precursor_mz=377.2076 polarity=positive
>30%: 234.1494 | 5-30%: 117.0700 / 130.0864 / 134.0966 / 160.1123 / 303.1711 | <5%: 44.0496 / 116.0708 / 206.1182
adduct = [M+H]+
candidate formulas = C26H26F2 (+0.2 ppm), C20H28N2O5 (+1.3 ppm), C10H26F2N8O5 (+2.4 ppm), C17H32ClF3O3 (+3.0 ppm), C13H31ClF2N6S (+4.2 ppm); 32 CHNOPSFCl formulas within 5 ppm
formula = C20H28N2O5
precursor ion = C20H29N2O5+
rdbe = 8
class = Organic acids and derivatives > Carboxylic acids and derivatives > Amino acids, peptides, and analogues
name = enalapril
smiles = CCOC(=O)C(CCc1ccccc1)NC(C)C(=O)N1CCCC1C(=O)O
instrument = Orbitrap ID-X
collision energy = NCE 30
